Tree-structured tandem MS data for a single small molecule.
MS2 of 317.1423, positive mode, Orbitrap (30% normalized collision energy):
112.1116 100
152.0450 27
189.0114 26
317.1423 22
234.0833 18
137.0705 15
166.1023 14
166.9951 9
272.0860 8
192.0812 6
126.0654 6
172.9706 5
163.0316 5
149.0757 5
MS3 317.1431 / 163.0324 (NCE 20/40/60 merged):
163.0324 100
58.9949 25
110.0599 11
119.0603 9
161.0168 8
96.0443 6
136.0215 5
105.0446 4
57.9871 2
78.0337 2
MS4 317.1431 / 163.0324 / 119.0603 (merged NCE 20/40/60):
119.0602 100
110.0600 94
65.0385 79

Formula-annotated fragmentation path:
C16H21N4OS+, minus C8H14N2O gives C8H7N2S+, minus CS gives C7H7N2+
Question: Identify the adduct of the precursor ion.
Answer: [M+H]+
Question: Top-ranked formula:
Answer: C16H20N4OS
Question: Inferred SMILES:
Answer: CCN1CCC(NC(=O)c2cnc(-c3ccccn3)s2)CC1
